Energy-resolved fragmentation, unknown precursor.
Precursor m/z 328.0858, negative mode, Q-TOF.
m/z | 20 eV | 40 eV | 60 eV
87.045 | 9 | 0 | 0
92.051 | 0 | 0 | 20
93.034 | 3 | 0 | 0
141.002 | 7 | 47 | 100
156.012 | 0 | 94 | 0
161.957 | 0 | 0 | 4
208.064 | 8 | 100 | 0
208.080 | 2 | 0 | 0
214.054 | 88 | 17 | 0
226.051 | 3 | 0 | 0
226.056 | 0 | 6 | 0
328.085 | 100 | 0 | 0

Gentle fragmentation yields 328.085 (C14H18NO6S-) as the main ion, while stronger fragmentation makes 141.002 (C6H5O2S-) the main ion.
1. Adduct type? [M-H]-
2. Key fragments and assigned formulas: 214.054 C9H12NO3S-; 208.064 C7H14NO4S-; 156.012 C6H6NO2S-; 141.002 C6H5O2S-; 92.051 C6H6N-
3. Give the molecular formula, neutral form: C14H19NO6S
4. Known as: 3-{[1-(oxolan-3-yloxy)propan-2-yl]sulfamoyl}benzoic acid
5. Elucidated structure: CC(COC1CCOC1)NS(=O)(=O)c1cccc(C(=O)O)c1
